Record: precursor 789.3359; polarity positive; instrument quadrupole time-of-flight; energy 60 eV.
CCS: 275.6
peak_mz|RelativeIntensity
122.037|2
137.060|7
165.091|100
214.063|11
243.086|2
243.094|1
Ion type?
[2M+H]+
Top-ranked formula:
C21H22N4O4
Annotated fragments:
214.063 C11H8N3O2+; 165.091 C10H13O2+; 137.060 C8H9O2+
Structure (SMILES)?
CCOc1cc(CNC(=O)c2cc(C(N)=O)n(-c3ccccc3)n2)ccc1OC
